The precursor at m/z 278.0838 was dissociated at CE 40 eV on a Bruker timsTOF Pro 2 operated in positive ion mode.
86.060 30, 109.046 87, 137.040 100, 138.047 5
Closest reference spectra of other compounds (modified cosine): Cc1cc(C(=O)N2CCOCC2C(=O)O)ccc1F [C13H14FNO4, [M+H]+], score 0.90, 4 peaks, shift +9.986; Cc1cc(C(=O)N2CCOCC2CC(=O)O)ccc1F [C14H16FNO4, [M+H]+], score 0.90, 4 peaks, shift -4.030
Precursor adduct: [M+H-H2O]+
Neutral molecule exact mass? 295.0856
What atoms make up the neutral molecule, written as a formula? C14H14FNO5
Major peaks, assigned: 138.047 C8H7FO+, 137.040 C8H6FO+, 109.046 C7H6F+, 86.060 C4H8NO+
Key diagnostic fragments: 109.046 = fluorobenzyl
Resolved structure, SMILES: O=C(O)C1COCCN1C(=O)C1Cc2cc(F)ccc2O1
Compound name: 4-(5-fluoro-2,3-dihydro-1-benzofuran-2-carbonyl)morpholine-3-carboxylic acid
